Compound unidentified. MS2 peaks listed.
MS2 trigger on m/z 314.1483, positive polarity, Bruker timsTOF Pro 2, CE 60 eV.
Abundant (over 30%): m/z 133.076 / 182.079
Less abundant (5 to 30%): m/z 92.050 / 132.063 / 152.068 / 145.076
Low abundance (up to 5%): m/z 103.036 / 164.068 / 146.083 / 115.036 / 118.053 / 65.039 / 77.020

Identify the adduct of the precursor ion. [M+H]+
Exact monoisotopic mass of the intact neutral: 313.1402
Assign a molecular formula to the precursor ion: C15H19F3N3O+
Annotate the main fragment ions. 182.079 C7H11F3NO+, 164.068 C7H9F3N+, 152.068 C6H9F3N+, 145.076 C9H9N2+, 133.076 C8H9N2+, 132.063 C6H8F2N+, 103.036 C5H5F2+, 92.050 C6H6N+
Propose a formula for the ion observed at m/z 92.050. C6H6N+
From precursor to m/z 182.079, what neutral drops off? C8H8N2
Formula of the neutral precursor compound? C15H18F3N3O
Unsaturation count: 7
Which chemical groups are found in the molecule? alcohol; tertiary amine; pyridine; piperidine; imidazole; trifluoromethyl
Canonical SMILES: Cc1ccc2ncc(CN3CCC(O)(C(F)(F)F)CC3)n2c1
